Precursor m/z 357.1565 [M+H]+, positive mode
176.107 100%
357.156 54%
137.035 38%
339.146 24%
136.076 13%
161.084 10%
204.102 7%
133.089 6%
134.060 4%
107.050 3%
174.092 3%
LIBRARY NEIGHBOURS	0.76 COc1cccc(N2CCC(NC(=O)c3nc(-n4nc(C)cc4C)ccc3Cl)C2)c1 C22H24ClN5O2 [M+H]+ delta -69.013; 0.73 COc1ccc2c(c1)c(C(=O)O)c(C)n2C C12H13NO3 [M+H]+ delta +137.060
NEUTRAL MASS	356.1485
FORMULA	C18H20N4O4
FRAGMENTS	339.146 C18H19N4O3+, 204.102 C12H14NO2+, 176.107 C11H14NO+, 161.084 C8H9N4+, 137.035 C6H5N2O2+, 136.076 C8H10NO+, 134.060 C8H8NO+, 133.089 C9H11N+
NEUTRAL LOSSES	H2O (water) to 339.146
RDBE	11
GROUPS	amide; lactam; methoxy; benzene ring; pyrazole
SMILES	COc1cccc(N2CCCC(NC(=O)c3cc4n(n3)CCO4)C2=O)c1
INSTRUMENT	Bruker timsTOF Pro 2
COLLISION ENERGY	20/40/60 eV combined
